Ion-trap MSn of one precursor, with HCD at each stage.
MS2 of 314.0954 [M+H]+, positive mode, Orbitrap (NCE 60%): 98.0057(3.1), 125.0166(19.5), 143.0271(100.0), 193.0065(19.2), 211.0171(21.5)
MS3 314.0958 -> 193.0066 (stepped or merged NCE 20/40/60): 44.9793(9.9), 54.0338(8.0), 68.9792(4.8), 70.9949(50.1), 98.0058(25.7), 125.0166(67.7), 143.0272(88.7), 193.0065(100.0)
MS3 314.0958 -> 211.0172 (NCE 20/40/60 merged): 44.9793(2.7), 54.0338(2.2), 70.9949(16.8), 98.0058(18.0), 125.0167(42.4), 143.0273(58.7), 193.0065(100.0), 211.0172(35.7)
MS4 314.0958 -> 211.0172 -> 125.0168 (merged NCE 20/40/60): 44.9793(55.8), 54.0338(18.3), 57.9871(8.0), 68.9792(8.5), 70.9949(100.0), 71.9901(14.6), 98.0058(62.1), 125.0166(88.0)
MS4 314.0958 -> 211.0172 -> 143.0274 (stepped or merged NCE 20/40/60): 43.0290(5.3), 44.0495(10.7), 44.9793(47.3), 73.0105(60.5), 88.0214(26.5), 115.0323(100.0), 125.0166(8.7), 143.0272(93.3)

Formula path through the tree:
C16H16N3O2S+ -(C8H11N)-> C8H5N2O2S+
Q: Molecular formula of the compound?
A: C16H15N3O2S
Q: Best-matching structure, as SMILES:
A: CCN(C(=O)c1cnc2scc(C)n2c1=O)c1ccccc1
